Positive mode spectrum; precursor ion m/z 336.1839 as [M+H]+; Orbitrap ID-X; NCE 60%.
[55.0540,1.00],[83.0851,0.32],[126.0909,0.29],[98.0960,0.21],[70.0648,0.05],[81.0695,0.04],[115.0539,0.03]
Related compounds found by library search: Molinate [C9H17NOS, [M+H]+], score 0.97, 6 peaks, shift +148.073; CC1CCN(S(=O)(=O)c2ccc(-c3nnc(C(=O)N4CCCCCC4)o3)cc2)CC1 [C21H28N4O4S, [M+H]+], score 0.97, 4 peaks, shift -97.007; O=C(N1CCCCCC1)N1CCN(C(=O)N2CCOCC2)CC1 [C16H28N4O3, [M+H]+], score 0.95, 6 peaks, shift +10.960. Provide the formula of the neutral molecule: C18H26ClN3O. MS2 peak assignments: 126.0909 C7H12NO+; 98.0960 C6H12N+; 83.0851 C6H11+; 70.0648 C4H8N+; 55.0540 C4H7+. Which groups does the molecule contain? aniline nitrogen; urea; benzene ring; piperazine; aryl chloride. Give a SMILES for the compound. c1cc(C)c(Cl)cc1N1CCN(C(=O)N2CCCCCC2)CC1.
